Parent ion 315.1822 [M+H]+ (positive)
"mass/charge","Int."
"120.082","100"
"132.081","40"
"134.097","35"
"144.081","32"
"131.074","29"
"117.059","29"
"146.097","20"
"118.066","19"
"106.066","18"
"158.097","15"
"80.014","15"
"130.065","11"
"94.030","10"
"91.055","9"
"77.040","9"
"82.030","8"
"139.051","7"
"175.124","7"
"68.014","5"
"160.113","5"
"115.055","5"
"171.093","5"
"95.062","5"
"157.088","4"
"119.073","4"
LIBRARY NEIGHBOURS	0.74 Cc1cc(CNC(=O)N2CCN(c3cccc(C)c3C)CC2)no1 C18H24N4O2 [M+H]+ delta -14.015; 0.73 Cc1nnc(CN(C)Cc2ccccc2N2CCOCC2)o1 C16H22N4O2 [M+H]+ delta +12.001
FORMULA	C17H22N4O2
GROUPS	methoxy, pyridine, piperidine, pyrimidine
SMILES	COCc1nc(O)cc(N2CCC(c3ccc(C)nc3)CC2)n1
INSTRUMENT	Bruker timsTOF Pro 2
COLLISION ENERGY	60 eV
CCS	164.3
